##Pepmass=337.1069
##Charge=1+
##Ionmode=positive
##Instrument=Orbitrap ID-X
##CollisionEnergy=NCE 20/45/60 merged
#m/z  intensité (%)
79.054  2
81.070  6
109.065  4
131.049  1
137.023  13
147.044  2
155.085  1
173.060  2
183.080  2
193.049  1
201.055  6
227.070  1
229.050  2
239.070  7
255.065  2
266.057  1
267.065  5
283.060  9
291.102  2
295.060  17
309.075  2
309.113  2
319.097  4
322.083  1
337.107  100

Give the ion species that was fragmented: [M+H]+. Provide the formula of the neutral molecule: C20H16O5. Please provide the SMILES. c12c(ccc(-c3coc4cc(O)ccc4c3=O)c1O)OC(C)(C)C=C2. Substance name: Glabrone. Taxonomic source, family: Fabaceae.
